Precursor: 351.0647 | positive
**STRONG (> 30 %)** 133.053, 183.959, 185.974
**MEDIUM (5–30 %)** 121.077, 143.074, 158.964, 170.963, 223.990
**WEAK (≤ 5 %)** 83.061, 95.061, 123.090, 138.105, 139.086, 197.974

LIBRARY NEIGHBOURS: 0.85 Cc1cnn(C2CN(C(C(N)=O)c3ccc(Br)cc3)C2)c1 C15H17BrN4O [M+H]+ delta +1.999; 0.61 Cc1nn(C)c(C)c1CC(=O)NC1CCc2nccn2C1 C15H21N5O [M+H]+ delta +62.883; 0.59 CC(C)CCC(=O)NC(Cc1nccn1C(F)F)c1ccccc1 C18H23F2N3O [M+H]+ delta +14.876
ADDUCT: [M+H]+
FORMULA: C17H16Cl2N2O2
PRECURSOR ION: C17H17Cl2N2O2+
SMILES: CC(CNC(=O)C(=O)Nc1cc(Cl)cc(Cl)c1)c1ccccc1
INSTRUMENT: Bruker timsTOF Pro 2
COLLISION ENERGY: 40 eV
